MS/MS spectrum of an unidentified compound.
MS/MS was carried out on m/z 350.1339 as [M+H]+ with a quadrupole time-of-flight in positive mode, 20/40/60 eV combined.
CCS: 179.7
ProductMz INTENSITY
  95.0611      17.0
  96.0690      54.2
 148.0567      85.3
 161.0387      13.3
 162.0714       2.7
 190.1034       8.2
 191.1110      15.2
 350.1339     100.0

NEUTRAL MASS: 349.1260
PRECURSOR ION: C17H21FN3O2S+
FRAGMENTS: 190.1034 C12H13FN+; 148.0567 C9H7FN+; 96.0690 C5H8N2+
FORMULA: C17H20FN3O2S
RDBE: 9
GROUPS: aniline nitrogen, sulfonamide, benzene ring, pyrazole, aryl fluoride
SMILES: Cc1c(S(=O)(=O)N2CC3(CCCC3)c3c(F)cccc32)cnn1C
